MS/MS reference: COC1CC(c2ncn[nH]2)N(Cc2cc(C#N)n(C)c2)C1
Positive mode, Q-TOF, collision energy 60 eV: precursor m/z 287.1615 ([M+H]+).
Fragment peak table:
**tall, over 30%** 92.050,119.061
**medium, 5 to 30%** 78.035,93.045,103.030,118.053
**short, up to 5%** 65.040,108.056,117.046,135.067
